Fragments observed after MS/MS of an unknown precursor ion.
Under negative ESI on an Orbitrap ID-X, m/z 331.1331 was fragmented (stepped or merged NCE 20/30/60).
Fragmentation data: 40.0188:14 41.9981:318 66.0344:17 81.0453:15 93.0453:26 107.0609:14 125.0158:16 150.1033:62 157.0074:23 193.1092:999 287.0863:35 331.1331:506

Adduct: [M-H]-
Neutral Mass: 332.1404
Formula: C17H21ClN4O
Rdbe: 9
Groups: amide; tertiary amine; benzene ring; pyrrolidine; pyrazole; aryl chloride
Smiles: CN1CCCC1c1cc(C(=O)NCCc2ccc(Cl)cc2)n[nH]1
